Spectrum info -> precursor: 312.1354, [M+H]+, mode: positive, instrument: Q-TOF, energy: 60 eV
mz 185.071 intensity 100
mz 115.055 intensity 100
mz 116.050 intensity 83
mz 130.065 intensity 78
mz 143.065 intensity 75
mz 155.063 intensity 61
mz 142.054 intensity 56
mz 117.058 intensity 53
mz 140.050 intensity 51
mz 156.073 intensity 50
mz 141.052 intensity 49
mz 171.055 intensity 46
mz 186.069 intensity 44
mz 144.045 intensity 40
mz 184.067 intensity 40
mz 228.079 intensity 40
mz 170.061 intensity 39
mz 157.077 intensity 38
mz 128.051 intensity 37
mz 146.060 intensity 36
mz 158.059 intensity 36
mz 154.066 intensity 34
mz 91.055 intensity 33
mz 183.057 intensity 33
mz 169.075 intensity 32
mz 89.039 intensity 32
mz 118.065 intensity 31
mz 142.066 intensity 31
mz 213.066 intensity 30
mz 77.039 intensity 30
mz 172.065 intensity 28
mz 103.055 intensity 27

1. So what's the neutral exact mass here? 311.1270
2. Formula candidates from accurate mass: C16H22ClNO3 (-2.2 ppm), C9H19ClFN7O2 (+2.7 ppm), C17H17N3O3 (+3.6 ppm), C8H22N7O2PS (-3.9 ppm); 34 CHNOPSFCl formulas within 10 ppm
3. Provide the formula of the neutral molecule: C17H17N3O3
4. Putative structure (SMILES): Cc1cc(-c2cc(C(=O)NC3CC3)c3c(C)noc3n2)c(C)o1
